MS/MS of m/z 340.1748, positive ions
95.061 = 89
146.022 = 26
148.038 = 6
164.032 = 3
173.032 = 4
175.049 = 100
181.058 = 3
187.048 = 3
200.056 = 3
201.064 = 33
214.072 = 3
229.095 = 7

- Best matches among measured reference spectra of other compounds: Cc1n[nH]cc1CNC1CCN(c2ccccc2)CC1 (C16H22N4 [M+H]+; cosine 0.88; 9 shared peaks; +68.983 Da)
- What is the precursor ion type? [M+H]+
- What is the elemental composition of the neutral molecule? C16H20F3N5
- Formula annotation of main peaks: 229.095 C11H12F3N2+, 214.072 C10H9F3N2+, 201.064 C9H8F3N2+, 175.049 C7H6F3N2+, 173.032 C7H4F3N2+, 148.038 C6H5F3N+, 146.022 C6H3F3N+, 95.061 C5H7N2+
- Elucidated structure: Cc1n[nH]cc1CNC1CCN(c2ccc(C(F)(F)F)cn2)CC1
- Which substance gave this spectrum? N-[(3-methyl-1H-pyrazol-4-yl)methyl]-1-[5-(trifluoromethyl)pyridin-2-yl]piperidin-4-amine
- Instrument: Bruker timsTOF Pro 2
- Energy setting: 60 eV
- Collision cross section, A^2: 175.5
